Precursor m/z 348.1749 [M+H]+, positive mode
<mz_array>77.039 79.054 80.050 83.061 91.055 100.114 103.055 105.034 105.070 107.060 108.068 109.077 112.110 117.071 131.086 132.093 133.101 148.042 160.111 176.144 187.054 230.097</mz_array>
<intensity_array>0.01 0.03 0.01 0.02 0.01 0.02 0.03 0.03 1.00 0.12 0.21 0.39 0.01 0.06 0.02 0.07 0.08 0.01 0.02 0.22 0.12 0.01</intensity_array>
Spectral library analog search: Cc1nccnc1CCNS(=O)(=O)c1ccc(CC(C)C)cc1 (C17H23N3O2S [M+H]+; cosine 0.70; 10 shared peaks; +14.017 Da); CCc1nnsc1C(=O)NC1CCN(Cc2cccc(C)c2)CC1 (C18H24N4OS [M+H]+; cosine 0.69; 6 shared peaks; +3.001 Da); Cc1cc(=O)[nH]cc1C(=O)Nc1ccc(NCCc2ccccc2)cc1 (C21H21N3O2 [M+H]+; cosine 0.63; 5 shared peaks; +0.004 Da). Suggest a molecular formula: C18H25N3O2S. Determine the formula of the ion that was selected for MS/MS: C18H26N3O2S+. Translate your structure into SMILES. Cc1ccc(CCCN2CCS(=O)(=O)CC2c2cnn(C)c2)cc1. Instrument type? Bruker timsTOF Pro 2. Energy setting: 40 eV. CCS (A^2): 187.5.
